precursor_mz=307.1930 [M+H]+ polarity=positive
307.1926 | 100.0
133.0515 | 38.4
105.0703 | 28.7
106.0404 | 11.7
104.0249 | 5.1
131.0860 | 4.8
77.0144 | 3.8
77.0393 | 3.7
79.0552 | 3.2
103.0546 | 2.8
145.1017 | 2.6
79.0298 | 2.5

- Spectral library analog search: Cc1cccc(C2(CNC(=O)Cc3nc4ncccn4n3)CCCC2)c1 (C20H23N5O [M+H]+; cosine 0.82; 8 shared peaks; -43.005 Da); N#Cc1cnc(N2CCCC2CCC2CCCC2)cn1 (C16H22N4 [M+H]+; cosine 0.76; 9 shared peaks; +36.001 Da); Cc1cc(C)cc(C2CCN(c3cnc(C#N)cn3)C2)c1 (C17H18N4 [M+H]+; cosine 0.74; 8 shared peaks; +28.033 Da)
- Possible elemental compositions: C16H23FN4O (+0.4 ppm), C19H22N4 (+4.2 ppm), C11H26N6O2S (+6.3 ppm), C17H32Cl2 (-7.8 ppm); 16 CHNOPSFCl formulas within 10 ppm
- Write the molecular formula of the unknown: C19H22N4
- Any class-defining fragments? 77.0393 = phenyl
- Predicted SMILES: C(CC1CCN(c2cnc(C#N)cn2)CC1)c1ccc(C)cc1
- Proper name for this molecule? 5-{4-[2-(4-methylphenyl)ethyl]piperidin-1-yl}pyrazine-2-carbonitrile
- MS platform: Bruker timsTOF Pro 2
- Energy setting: 20/40/60 eV combined
- CCS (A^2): 183.4
